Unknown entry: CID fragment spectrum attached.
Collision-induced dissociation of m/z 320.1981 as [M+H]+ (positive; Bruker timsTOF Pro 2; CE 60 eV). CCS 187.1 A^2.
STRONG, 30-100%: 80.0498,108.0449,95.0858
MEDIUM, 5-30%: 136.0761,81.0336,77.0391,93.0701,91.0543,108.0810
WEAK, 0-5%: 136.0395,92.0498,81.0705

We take [M+H]+, so the intact neutral weighs 320.1981 - 1.0073 = 319.1908 Da.
18 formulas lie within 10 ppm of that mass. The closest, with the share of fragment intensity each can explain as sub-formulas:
C10H25N9OS +1.7 ppm, 100%
C17H25N3O3 +3.9 ppm, 100%
C22H25NO -8.7 ppm, 98%
Rather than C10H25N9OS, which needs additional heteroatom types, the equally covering C17H25N3O3 is selected (+3.9 ppm, RDBE 7).
Given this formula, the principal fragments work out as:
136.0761 C8H10NO+, loss of C9H16N2O2
108.0449 C6H6NO+, loss of C11H20N2O2
95.0858 C7H11+, loss of C10H15N3O3
81.0336 C5H5O+, loss of C12H21N3O2
80.0498 C5H6N+, loss of C12H20N2O3
Fragment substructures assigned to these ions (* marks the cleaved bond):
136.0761 *Cc1cccc(OCC)n1
95.0858 *CC1CCC(*)CC1
80.0498 *c1cccc(*)n1
The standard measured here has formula C17H25N3O3 and structure C1CC(C(N)=O)CCC1CNC(=O)Cc1cccc(OCC)n1.
